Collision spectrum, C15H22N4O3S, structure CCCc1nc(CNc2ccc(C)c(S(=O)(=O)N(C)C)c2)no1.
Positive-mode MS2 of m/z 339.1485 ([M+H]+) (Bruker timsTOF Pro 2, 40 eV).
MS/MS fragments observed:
peak_mz=91.054 | rel=20 | ion=C7H7+; peak_mz=118.065 | rel=65 | ion=C8H8N+; peak_mz=119.073 | rel=55 | ion=C8H9N+; peak_mz=134.061 | rel=30; peak_mz=144.068 | rel=18; peak_mz=160.087 | rel=100 | ion=C9H10N3+; peak_mz=182.027 | rel=66 | ion=C8H8NO2S+; peak_mz=227.085 | rel=91 | ion=C10H15N2O2S+
CCS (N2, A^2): 173.0
